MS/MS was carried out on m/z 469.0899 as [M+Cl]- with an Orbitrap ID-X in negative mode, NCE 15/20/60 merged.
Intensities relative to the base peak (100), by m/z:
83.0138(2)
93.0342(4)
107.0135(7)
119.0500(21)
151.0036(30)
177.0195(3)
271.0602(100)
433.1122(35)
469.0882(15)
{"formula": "C21H22O10", "rdbe": "11", "class": "Flavonoid glycosides", "groups": "ketone, phenol, alcohol, glycoside, benzene ring", "smiles": "O=C1CC(c2ccc(O)cc2)Oc2cc(OC3OC(CO)C(O)C(O)C3O)cc(O)c21", "name": "Prunin", "reported_from": "Prunus avium, Prunus davidiana, among others"}
